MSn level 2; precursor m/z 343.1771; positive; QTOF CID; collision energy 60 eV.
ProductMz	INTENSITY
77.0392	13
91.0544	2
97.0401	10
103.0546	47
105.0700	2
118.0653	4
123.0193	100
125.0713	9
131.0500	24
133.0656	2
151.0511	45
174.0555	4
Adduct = [M+H]+
Neutral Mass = 342.1692
Candidate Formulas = C18H22N4O3 (+1.8 ppm), C14H27FO8 (+2.4 ppm), C16H24F2N4S (+2.5 ppm), C14H28ClFN2O4 (-6.8 ppm), C11H27FN6OS2 (+7.7 ppm); 48 CHNOPSFCl formulas within 10 ppm
Formula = C18H22N4O3
Precursor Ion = C18H23N4O3+
Diagnostic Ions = 77.0392 = phenyl
Smiles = N(CCc1cccc(C(=O)N(C)C)c1)C(=O)c1cnn2c1OCCC2
